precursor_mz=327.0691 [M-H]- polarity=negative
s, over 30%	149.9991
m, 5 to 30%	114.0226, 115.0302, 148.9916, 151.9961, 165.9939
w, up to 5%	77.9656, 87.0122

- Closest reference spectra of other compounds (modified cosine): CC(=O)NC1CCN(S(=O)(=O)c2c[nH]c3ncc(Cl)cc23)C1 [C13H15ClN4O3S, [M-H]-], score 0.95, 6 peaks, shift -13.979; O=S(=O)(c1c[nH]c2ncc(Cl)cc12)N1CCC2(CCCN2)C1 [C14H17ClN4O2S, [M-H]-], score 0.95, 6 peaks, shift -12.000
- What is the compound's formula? C13H17ClN4O2S
- Which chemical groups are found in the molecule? tertiary amine, sulfonamide, pyridine, aryl chloride
- Elucidated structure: S(=O)(=O)(c1c[nH]c2ncc(Cl)cc12)N1CC(CN(C)C)C1
- Any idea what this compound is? {[1-({5-chloro-1H-pyrrolo[2,3-b]pyridin-3-yl}sulfonyl)azetidin-3-yl]methyl}dimethylamine
- MS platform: Bruker timsTOF Pro 2
- CE: 60 eV
- CCS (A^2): 169.2
